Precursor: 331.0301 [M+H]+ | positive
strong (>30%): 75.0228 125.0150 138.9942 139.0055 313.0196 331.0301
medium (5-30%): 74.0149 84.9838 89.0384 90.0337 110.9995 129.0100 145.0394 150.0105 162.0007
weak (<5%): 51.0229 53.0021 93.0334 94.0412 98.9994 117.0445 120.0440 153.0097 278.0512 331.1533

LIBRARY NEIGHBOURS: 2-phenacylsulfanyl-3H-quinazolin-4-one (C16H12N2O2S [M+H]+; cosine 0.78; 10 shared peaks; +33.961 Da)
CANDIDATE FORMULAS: C16H11ClN2O2S (-0.5 ppm), C10H10ClF3N2O5 (-0.6 ppm), C8H14F4O5S2 (+2.9 ppm), C10H6N10S2 (+3.0 ppm), C7H11ClF4N2O6 (-4.1 ppm); 57 CHNOPSFCl formulas within 5 ppm
FORMULA: C16H11ClN2O2S
SMILES: O=C(CSc1nc(=O)c2ccccc2[nH]1)c1ccc(Cl)cc1
INSTRUMENT: Orbitrap ID-X, MSn scans merged into one pseudo-MS2
COLLISION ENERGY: NCE 20/30/40/60 merged
